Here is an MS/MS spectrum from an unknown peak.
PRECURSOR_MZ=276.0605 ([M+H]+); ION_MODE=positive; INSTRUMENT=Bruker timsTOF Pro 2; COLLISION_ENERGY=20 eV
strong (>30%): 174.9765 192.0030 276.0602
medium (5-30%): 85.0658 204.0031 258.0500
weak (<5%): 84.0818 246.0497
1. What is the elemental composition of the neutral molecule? C12H12ClF2NO2
2. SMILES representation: O=C(NCC1CCCO1)c1cc(F)c(F)cc1Cl
